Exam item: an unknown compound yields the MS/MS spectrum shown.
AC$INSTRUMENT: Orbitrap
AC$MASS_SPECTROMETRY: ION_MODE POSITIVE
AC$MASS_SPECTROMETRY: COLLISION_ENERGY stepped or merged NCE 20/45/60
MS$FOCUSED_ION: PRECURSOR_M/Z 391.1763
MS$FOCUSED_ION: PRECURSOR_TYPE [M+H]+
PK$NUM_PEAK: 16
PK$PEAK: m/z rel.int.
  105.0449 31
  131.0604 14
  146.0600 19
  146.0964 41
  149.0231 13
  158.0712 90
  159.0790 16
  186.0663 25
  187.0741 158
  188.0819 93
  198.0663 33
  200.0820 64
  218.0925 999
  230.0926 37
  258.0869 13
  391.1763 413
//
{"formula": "C22H22N4O3", "smiles": "COCc1cc(=O)n(CC(=O)Nc2ccc3c(c2)CCC3)c(-c2ccncc2)n1"}
